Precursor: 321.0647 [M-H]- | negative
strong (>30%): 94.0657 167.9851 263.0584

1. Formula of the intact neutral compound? C15H15ClN2O4
2. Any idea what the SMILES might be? Cc1cc(C(=O)Nc2ccc(OCC(=O)O)c(Cl)c2)c(C)[nH]1
3. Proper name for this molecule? 2-[2-chloro-4-(2,5-dimethyl-1H-pyrrole-3-amido)phenoxy]acetic acid
4. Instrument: Orbitrap ID-X
5. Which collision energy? NCE 30%
